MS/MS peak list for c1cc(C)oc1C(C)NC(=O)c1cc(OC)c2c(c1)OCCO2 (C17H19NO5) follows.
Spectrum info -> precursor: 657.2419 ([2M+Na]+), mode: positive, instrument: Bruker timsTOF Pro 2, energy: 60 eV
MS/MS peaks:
81.072 (10) C6H9+;
91.054 (2) C7H7+;
109.064 (22) C7H9O+;
198.076 (2);
232.057 (27) C10H11NNaO4+;
340.116 (100) C17H19NNaO5+
